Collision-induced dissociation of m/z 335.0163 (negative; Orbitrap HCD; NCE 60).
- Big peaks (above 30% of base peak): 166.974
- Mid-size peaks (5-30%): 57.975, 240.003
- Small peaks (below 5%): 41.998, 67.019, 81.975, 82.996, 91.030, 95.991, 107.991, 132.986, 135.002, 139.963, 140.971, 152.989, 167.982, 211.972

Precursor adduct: [M-H]-. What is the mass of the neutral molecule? 336.0238. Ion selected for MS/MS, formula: C14H11N2O4S2-. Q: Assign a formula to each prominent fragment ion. 240.003 C9H8N2O2S2-, 167.982 C6H4N2S2-, 166.974 C6H3N2S2-, 57.975 CNS-. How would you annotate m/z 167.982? C6H4N2S2-. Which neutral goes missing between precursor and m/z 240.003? C5H3O2. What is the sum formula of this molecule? C14H12N2O4S2. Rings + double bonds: 10. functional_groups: ester; amide; nitrile; thioether; furan; thiophene. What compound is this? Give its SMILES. CCOC(=O)c1sc(NC(=O)c2ccco2)c(SC#N)c1C.
